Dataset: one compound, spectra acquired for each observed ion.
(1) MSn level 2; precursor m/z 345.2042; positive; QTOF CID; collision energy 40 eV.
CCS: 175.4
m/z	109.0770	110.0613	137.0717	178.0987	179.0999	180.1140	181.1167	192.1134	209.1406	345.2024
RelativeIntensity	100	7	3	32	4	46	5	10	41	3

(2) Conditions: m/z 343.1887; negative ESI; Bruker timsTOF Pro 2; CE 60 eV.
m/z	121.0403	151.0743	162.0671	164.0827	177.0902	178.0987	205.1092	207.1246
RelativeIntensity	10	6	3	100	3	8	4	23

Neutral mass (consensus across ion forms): 344.1969 from 345.2042 as [M+H]+, 344.1960 from 343.1887 as [M-H]-
{"formula": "C17H24N6O2", "fragments": "from the [M-H]- precursor, 207.1246 C10H15N4O-; 205.1092 C10H13N4O-; 178.0987 C9H12N3O-; 164.0827 C8H10N3O-; 121.0403 C6H5N2O-", "smiles": "Cc1c(CC(=O)N2CCC(c3cc(O)nc(N(C)C)n3)C2)cnn1C"}
